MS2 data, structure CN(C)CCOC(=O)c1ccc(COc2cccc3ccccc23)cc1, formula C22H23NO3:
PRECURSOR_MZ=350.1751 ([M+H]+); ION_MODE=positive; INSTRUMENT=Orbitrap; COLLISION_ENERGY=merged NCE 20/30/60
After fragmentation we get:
over 30%: 72.0805 [C4H10N+],118.0411 [C8H6O+],162.0674 [C10H10O2+] | 5 to 30%: 70.0648 [C4H8N+],90.0461 [C7H6+],117.0696 [C9H9+],207.1253 [C12H17NO2+],233.0961 [C17H13O+],305.1174 [C20H17O3+],350.1749 [C22H24NO3+] | up to 5%: 44.0493 [C2H6N+],261.0909 [C18H13O2+]
